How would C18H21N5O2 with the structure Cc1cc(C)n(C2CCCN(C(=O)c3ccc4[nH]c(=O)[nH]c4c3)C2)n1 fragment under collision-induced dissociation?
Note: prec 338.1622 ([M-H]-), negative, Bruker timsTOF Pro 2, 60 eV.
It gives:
132.0334 100 | 188.0466 32 (C9H6N3O2-) | 95.0616 30 (C5H7N2-) | 145.0406 21 (C8H5N2O-) | 242.0935 12 (C13H12N3O2-) | 214.0627 10 (C11H8N3O2-) | 169.0410 8 | 202.0631 6 (C10H8N3O2-)
CCS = 190.3
